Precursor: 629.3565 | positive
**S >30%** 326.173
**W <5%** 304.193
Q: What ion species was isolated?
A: [2M+Na]+
Q: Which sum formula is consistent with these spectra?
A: C18H25NO3
Q: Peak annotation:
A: 326.173 C18H25NNaO3+
Q: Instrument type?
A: Bruker timsTOF Pro 2
Q: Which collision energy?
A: 40 eV
Q: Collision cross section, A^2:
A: 240.5
